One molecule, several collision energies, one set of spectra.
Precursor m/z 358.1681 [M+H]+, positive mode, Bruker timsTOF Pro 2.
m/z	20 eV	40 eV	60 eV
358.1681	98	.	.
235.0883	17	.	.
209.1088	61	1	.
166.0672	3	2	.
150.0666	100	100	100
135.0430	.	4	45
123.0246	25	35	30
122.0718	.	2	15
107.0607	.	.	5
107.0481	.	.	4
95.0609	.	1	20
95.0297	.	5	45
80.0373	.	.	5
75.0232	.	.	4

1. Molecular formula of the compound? C18H20FN5O2
2. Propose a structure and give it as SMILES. CCc1ncc(NC(=O)N2CCN(C(=O)c3cccc(F)c3)CC2)cn1
